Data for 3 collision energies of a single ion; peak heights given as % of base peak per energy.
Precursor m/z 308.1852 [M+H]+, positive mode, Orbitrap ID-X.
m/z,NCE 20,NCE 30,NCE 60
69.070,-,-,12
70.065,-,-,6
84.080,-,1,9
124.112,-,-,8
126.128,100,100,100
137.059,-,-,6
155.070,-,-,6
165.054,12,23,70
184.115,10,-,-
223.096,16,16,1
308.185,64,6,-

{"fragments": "223.096 C12H15O4+, 165.054 C9H9O3+, 126.128 C8H16N+, 69.070 C5H9+", "formula": "C17H25NO4", "smiles": "COc1ccc(C(=O)OC(C)CN2CCCCC2)cc1OC"}
